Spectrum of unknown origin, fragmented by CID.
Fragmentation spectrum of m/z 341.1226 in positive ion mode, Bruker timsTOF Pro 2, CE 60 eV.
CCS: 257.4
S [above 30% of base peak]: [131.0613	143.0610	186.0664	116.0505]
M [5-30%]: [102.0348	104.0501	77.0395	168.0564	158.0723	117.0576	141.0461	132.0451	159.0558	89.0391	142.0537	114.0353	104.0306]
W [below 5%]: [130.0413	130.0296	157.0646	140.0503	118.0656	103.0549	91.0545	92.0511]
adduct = [M+H]+
formula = C15H15F3N4O2
smiles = COC1(C(F)(F)F)CN(C(=O)Nc2cnn(-c3ccccc3)c2)C1
